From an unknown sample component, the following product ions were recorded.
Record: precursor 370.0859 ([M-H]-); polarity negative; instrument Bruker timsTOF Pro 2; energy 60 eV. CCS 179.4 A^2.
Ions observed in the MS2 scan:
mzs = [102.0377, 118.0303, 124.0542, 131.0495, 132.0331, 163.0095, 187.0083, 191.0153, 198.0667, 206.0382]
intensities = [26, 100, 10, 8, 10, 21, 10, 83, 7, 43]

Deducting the [M-H]- adduct from the precursor gives 370.0859 + 1.0073 = 371.0932 Da.
125 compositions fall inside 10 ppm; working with C18H17N3O4S (-2.2 ppm; RDBE 12).
Given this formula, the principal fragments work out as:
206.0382 C9H8N3OS-, loss of C9H8O3
132.0331 C7H4N2O-, loss of C11H12NO3S
These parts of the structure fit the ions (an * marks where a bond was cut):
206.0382 *Sc1nnc(-c2cccc(OC)c2)n1*
The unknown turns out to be 3-({4-[(furan-2-yl)methyl]-5-(3-methoxyphenyl)-4H-1,2,4-triazol-3-yl}sulfanyl)oxolan-2-one; its formula is C18H17N3O4S and its SMILES is COc1cccc(-c2nnc(SC3CCOC3=O)n2Cc2ccco2)c1.
